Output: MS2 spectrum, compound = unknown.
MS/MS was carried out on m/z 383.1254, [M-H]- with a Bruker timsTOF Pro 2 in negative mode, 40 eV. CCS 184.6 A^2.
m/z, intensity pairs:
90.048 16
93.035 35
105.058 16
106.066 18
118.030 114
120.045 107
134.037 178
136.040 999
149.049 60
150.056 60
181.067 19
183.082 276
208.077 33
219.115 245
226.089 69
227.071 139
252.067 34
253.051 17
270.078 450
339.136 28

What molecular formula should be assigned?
C20H20N2O6
Functional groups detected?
carboxylic acid; amide; benzene ring; morpholine
Give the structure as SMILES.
C1(C(=O)O)COCCN1C(=O)c1cccc(COc2ccccc2C(N)=O)c1
